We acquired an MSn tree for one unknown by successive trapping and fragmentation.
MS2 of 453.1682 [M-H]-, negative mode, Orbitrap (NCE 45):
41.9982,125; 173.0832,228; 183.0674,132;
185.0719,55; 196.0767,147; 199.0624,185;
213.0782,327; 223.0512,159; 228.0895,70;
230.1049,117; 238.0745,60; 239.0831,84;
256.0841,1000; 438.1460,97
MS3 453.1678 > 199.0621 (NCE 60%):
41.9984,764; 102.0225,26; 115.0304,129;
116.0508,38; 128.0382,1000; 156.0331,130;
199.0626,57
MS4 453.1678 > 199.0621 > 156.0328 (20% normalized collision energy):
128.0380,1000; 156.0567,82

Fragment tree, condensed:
C25H21N6O3- -(C15H14N2O2)-> C10H7N4O- -(CH3N2)-> C9H4N2O-
Q: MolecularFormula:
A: C25H22N6O3
Q: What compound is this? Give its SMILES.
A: c1cccc2cc(C3(C)NC(=O)N(CC(=O)Nc4ccc(-c5n[nH]c(C)n5)cc4)C3=O)ccc12
